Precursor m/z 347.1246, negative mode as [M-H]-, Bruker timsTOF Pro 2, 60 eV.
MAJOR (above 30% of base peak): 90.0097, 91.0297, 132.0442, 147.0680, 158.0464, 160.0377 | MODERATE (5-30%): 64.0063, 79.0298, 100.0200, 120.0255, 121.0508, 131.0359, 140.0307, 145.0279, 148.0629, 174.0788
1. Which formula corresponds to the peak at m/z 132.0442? C6H4N4-
2. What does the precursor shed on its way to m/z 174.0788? C8H6F3N
3. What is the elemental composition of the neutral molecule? C16H15F3N6
4. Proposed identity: N-{1-methyl-1H-pyrazolo[3,4-d]pyrimidin-4-yl}-1-[4-(trifluoromethyl)phenyl]azetidin-3-amine
5. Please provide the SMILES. C(F)(F)(F)c1ccc(N2CC(Nc3ncnc4c3cnn4C)C2)cc1
